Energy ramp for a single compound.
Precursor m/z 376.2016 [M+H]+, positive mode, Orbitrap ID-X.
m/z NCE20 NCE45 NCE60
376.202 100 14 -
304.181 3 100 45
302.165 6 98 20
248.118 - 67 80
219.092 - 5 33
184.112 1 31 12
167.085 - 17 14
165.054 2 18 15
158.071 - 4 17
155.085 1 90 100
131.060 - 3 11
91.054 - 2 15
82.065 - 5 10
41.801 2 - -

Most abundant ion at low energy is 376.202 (C23H26N3O2+); at high energy it is 155.085 (C12H11+).
{"formula": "C23H25N3O2", "smiles": "CCOC(=O)c1nc(N2CCC(Cc3ccccc3)CC2)c2ccccc2n1"}
